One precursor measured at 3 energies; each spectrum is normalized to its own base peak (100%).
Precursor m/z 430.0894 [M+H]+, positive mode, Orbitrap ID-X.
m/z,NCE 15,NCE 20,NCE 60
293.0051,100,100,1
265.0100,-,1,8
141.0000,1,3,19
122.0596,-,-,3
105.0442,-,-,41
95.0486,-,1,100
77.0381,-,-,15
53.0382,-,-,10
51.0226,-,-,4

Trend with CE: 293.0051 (C12H9N2O3S2+) dominant early, 95.0486 (C6H7O+) dominant late.
Q: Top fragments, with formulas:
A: 293.0051 C12H9N2O3S2+; 141.0000 C6H5O2S+; 95.0486 C6H7O+; 77.0381 C6H5+
Q: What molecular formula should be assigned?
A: C20H19N3O4S2
Q: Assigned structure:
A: CCOc1ccc(NC(=O)CSc2ccc(S(=O)(=O)c3ccccc3)nn2)cc1
Q: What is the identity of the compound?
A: 2-{[6-(BENZENESULFONYL)PYRIDAZIN-3-YL]SULFANYL}-N-(4-ETHOXYPHENYL)ACETAMIDE
